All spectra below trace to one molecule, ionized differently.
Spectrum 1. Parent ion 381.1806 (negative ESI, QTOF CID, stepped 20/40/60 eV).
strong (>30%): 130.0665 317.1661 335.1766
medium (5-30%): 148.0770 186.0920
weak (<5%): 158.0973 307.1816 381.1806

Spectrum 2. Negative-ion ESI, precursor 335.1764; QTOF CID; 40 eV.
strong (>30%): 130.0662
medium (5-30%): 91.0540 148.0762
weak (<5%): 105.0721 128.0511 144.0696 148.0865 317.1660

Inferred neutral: 336.1824 from 381.1806 as [M+HCOO]-, 336.1837 from 335.1764 as [M-H]-
Predicted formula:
C21H24N2O2
MS2 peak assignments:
from the [M-H]- precursor, 317.1660 C21H21N2O-, 148.0762 C9H10NO-, 130.0662 C9H8N-, 128.0511 C9H6N-, 91.0540 C7H7-
Translate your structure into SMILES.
Cc1ccc2c(c1)C(NC(=O)NC1c3ccccc3CC1O)CCC2
